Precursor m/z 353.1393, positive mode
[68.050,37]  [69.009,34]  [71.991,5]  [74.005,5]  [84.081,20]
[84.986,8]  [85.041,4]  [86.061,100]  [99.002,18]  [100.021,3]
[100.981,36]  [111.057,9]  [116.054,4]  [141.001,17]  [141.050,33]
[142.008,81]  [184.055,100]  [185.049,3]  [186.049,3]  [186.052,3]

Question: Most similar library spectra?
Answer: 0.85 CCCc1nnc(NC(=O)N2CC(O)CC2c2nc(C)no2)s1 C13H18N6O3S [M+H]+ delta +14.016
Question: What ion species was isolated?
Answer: [M+H]+
Question: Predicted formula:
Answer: C14H20N6O3S
Question: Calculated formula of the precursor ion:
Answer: C14H21N6O3S+
Question: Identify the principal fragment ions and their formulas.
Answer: 184.055 C7H10N3OS+, 142.008 C4H4N3OS+, 141.050 C6H9N2S+, 99.002 C3H3N2S+, 86.061 C4H8NO+, 84.986 C2HN2S+, 69.009 C2HN2O+, 68.050 C4H6N+
Question: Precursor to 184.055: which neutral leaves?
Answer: C7H11N3O2
Question: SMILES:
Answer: Cc1noc(C2CC(O)CN2C(=O)Nc2nnc(CC(C)C)s2)n1
Question: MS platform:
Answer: Bruker timsTOF Pro 2
Question: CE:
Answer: 60 eV
Question: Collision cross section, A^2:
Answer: 185.4
